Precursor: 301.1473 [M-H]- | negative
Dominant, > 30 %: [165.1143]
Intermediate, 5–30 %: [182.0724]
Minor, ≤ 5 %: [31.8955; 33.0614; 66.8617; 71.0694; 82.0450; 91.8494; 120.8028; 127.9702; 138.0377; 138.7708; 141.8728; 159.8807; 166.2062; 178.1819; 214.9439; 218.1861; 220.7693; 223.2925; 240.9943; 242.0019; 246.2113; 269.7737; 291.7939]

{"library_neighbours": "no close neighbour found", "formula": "C16H19FN4O", "smiles": "Cc1nc(C2CCCCN2C(=O)Cc2ccccc2F)n[nH]1", "instrument": "Bruker timsTOF Pro 2", "collision_energy": "40 eV", "ccs": "183.9"}
